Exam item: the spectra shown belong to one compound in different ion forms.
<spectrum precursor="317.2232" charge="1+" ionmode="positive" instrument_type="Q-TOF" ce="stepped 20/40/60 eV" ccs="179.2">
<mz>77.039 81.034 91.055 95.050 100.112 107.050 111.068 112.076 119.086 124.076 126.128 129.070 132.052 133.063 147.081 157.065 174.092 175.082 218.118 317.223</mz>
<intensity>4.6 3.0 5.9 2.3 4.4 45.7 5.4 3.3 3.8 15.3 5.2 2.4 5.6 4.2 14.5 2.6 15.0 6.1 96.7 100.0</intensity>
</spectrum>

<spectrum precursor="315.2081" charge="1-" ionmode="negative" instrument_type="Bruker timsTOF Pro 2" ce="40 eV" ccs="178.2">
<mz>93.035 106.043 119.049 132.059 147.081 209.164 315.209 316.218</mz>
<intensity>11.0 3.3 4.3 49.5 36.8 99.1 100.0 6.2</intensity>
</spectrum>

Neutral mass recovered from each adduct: 316.2159 from 317.2232 as [M+H]+; 316.2154 from 315.2081 as [M-H]-.
Q: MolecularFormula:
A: C19H28N2O2
Q: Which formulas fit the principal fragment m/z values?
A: from the [M-H]- precursor, 147.081 C10H11O-, 132.059 C9H8O-, 106.043 C7H6O-, 93.035 C6H5O-
Q: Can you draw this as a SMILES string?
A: CC1CCCN(CCNC(=O)C2(Cc3ccc(O)cc3)CC2)C1
Q: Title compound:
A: 1-[(4-hydroxyphenyl)methyl]-N-[2-(3-methylpiperidin-1-yl)ethyl]cyclopropane-1-carboxamide
